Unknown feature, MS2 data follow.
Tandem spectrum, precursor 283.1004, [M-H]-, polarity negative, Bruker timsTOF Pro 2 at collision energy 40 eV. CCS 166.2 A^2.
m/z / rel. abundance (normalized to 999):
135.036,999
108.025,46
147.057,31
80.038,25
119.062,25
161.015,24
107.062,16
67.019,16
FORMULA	C15H13FN4O
GROUPS	amide, nitrile, benzene ring, imidazole, aryl fluoride
SMILES	N#Cc1cc(NC(=O)C2CCn3ccnc3C2)ccc1F
